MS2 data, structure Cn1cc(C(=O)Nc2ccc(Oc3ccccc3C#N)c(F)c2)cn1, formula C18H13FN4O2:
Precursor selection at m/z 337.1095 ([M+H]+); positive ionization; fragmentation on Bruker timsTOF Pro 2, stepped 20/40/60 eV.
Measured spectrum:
82.0295 3, 83.0608 11 <C4H7N2+>, 109.0402 100 <C5H5N2O+>, 255.0571 4 <C14H8FN2O2+>, 319.1000 26 <C18H12FN4O+>, 337.1099 66 <C18H14FN4O2+>
